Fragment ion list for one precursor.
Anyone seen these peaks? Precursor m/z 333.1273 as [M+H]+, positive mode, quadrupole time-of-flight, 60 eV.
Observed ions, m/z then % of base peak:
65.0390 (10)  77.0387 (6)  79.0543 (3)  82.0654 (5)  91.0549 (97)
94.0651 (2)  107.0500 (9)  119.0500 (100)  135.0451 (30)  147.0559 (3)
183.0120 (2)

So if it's [M+H]+, the molecule itself is 333.1273 - 1.0073 = 332.1200 Da.
Accurate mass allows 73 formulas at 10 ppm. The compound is C17H20N2O3S (+1.7 ppm, 9 rings plus double bonds).
Working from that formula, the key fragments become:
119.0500 C8H7O+, loss of C9H14N2O2S
107.0500 C7H7O+, loss of C10H14N2O2S
91.0549 C7H7+, loss of C10H14N2O3S; benzyl/tropylium
82.0654 C5H8N+, loss of C12H13NO3S
77.0387 C6H5+, loss of C11H16N2O3S; phenyl
65.0390 C5H5+, loss of C12H16N2O3S
Putative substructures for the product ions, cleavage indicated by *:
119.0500 *c1ccc2c(c1)CCO2
82.0654 *C1CCN(*)CC1
Record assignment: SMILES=O1CCc2cc(S(=O)(=O)N3CCC(n4cccc4)CC3)ccc21; formula=C17H20N2O3S
Other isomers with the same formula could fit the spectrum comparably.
